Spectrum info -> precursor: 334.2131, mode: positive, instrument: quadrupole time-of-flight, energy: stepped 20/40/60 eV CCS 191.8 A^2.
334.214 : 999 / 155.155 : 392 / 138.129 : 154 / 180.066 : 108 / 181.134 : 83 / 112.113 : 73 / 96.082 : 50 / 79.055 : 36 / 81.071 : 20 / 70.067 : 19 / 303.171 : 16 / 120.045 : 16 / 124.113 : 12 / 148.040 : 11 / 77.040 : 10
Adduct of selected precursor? [M+H]+
Top-ranked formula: C18H27N3O3
What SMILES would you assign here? COC(=O)c1c(C)[nH]c(C(=O)NC2CC3CCCC(C2)N3C)c1C
